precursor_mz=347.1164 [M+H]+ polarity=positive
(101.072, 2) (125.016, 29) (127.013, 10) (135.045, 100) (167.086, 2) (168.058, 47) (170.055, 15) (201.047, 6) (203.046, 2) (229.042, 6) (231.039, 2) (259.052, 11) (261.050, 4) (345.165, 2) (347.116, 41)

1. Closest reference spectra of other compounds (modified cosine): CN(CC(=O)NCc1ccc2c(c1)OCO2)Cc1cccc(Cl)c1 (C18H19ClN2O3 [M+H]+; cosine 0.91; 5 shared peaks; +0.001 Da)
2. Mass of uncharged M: 346.1084
3. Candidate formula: C18H19ClN2O3
4. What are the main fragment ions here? 168.058 C9H11ClN+, 135.045 C8H7O2+, 125.016 C7H6Cl+
5. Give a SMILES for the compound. c12cc(CNC(=O)CN(C)Cc3ccc(Cl)cc3)ccc1OCO2
6. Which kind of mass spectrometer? Bruker timsTOF Pro 2
7. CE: 20 eV
8. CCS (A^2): 184.5
